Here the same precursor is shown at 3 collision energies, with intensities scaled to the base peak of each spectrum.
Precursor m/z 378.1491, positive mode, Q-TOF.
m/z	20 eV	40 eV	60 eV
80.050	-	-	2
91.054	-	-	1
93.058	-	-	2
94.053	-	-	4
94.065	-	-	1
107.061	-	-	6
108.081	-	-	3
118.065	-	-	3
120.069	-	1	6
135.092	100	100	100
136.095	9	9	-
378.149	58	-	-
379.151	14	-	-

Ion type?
[M+H]+
Determine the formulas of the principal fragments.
135.092 C8H11N2+
Identify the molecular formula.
C18H23N3O4S
Identify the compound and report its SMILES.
CN(Cc1cn2c(n1)CCCC2)S(=O)(=O)c1ccc2c(c1)OCCCO2
Compound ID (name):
N-({5H,6H,7H,8H-imidazo[1,2-a]pyridin-2-yl}methyl)-N-methyl-3,4-dihydro-2H-1,5-benzodioxepine-7-sulfonamide
